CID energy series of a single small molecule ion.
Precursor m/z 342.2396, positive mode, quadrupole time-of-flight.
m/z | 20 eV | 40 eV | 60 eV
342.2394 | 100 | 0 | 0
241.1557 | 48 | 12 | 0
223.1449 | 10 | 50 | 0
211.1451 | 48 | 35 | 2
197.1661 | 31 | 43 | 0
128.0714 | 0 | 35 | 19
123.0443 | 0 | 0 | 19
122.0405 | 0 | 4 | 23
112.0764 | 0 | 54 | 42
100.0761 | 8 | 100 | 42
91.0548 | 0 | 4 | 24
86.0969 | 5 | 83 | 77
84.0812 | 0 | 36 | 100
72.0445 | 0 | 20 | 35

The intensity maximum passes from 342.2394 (C17H32N3O4+) at low energy to 84.0812 (C5H10N+) at high energy.
Adduct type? [M+H]+. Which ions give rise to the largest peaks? 241.1557 C12H21N2O3+, 223.1449 C12H19N2O2+, 211.1451 C11H19N2O2+, 197.1661 C11H21N2O+, 128.0714 C6H10NO2+, 123.0443 C7H7O2+, 112.0764 C6H10NO+, 100.0761 C5H10NO+. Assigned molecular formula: C17H31N3O4. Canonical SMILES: CCN(CC)C(=O)N1CCCC(C(=O)NC(C(=O)O)C(C)(C)C)C1.
